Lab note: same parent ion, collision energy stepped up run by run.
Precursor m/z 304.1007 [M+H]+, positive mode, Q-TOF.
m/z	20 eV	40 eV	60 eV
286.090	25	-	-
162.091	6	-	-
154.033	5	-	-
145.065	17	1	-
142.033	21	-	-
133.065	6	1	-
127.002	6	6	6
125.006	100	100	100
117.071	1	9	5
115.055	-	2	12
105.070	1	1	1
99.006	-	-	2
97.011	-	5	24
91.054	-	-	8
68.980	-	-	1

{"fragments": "286.090 C16H16NO2S+; 145.065 C10H9O+; 142.033 C6H8NOS+; 125.006 C6H5OS+; 115.055 C9H7+; 97.011 C5H5S+", "formula": "C16H17NO3S", "smiles": "Cc1ccsc1C(=O)NCC(Cc1ccccc1)C(=O)O"}
